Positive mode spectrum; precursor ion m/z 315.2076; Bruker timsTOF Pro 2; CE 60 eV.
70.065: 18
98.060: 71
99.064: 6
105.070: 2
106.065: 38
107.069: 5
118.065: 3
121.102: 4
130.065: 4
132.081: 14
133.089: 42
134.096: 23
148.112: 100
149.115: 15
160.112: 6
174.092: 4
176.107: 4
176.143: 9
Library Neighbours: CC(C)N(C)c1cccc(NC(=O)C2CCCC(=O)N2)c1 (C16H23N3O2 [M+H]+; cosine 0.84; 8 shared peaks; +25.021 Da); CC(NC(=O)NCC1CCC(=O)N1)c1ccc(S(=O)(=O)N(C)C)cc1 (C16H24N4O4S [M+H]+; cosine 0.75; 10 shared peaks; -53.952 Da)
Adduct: [M+H]+
Formula: C19H26N2O2
Fragments: 148.112 C10H14N+; 133.089 C9H11N+; 98.060 C5H8NO+
Smiles: c1cc(C(C)C)cc2c1N(C(=O)CC1CCCC(=O)N1)CCC2
Name: 6-{2-oxo-2-[6-(propan-2-yl)-1,2,3,4-tetrahydroquinolin-1-yl]ethyl}piperidin-2-one
